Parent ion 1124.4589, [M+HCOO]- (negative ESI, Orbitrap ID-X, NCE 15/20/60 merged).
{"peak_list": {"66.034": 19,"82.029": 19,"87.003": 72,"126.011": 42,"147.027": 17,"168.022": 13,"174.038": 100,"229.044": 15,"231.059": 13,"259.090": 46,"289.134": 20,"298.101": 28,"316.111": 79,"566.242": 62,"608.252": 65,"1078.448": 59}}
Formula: C57H70ClN7O10S
Fragments: 1078.448 C57H69ClN7O10S-; 298.101 C16H16N3OS-; 259.090 C14H15N2OS-; 126.011 C6H5ClN-; 82.029 C4H4NO-
Rdbe: 26
Groups: amide; alcohol; aniline nitrogen; benzene ring; pyrrolidine; thiazole; aryl chloride
Name: MZP-55
Smiles: CC(=O)N1c2ccc(-c3ccc(C(=O)NCCOCCOCCOCCOCC(=O)NC(C(=O)N4CC(O)CC4C(=O)NCc4ccc(-c5scnc5C)cc4)C(C)(C)C)cc3)cc2C(Nc2ccc(Cl)cc2)CC1C
